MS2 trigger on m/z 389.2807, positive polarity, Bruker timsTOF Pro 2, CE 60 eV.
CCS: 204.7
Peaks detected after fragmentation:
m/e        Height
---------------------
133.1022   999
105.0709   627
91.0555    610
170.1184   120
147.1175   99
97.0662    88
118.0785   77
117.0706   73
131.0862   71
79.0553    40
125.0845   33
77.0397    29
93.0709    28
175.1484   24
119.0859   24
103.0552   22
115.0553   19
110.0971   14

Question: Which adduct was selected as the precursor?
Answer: [M+H]+
Question: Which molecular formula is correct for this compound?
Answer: C23H36N2O3
Question: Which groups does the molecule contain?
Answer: amide; tertiary amine; benzene ring; morpholine
Question: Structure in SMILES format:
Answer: CC(C)c1ccc(C(NC(=O)CN2CCOC3(CCOCC3)C2)C(C)C)cc1
